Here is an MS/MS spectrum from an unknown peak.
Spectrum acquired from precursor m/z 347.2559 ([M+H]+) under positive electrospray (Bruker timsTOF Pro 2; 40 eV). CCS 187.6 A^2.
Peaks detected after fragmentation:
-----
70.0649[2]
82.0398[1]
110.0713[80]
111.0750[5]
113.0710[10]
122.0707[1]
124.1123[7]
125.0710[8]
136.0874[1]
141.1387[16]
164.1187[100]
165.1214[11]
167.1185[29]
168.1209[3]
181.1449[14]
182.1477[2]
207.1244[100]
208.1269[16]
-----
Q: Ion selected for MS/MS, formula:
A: C18H31N6O+
Q: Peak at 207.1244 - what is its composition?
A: C10H15N4O+
Q: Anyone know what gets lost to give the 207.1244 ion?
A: C8H16N2
Q: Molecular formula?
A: C18H30N6O
Q: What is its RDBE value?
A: 7
Q: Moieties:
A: tertiary amine, urea, pyrrolidine
Q: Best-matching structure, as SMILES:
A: CC(C)C(NC(=O)NC1CCN(CC2CC2)C1)c1nnc2n1CCC2
